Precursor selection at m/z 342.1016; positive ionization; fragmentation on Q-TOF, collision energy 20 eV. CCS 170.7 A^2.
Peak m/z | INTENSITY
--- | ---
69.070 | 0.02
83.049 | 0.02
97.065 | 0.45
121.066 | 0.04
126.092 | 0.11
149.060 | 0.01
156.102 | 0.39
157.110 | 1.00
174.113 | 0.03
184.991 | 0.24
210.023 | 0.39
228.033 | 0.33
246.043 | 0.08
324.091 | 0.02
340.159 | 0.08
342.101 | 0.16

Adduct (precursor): [M+H]+. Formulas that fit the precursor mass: C13H19ClF3N3S (+0.9 ppm), C15H19NO6S (+3.0 ppm), C17H16N3O3P (+4.1 ppm), C11H19NO11 (-4.4 ppm), C12H15N5O7 (-8.3 ppm); 76 CHNOPSFCl formulas within 10 ppm. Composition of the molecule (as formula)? C15H19NO6S. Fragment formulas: 228.033 C9H10NO4S+; 210.023 C9H8NO3S+; 157.110 C8H15NO2+; 156.102 C8H14NO2+; 97.065 C6H9O+. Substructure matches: carboxylic acid; sulfonamide; benzene ring; morpholine. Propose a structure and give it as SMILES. c1(C(=O)O)ccccc1S(=O)(=O)N1CCOC2(CCOCC2)C1.
